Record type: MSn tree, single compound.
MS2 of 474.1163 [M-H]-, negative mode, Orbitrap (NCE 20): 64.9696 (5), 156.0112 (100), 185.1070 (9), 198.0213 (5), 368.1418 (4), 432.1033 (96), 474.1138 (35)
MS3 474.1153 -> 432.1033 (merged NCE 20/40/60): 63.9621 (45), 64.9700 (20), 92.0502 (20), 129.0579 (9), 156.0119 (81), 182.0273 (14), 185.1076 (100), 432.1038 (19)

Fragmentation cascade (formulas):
C22H24N3O5S2- -(C2H2O)-> C20H22N3O4S2-
Neutral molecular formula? C22H25N3O5S2. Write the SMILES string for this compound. CC(=O)Nc1ccc(S(=O)(=O)C2CS(=O)(=O)CC2NCCc2c[nH]c3ccccc23)cc1.
